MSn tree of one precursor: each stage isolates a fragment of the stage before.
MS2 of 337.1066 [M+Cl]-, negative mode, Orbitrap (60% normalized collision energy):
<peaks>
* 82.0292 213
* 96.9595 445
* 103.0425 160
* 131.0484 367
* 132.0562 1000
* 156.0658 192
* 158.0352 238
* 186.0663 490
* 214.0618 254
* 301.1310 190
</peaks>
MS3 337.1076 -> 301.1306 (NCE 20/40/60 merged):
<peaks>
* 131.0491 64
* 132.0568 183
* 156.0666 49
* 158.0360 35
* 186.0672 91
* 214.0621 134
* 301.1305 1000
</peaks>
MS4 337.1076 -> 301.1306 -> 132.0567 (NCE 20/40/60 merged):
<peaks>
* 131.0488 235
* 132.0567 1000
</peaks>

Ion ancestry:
C15H18ClN4O3- -(ClH)-> C15H17N4O3- -(C8H11NO3)-> C7H6N3-
Formula: C15H18N4O3
Smiles: COCCN1CC(C(=O)Nc2ccc3[nH]ncc3c2)CC1=O
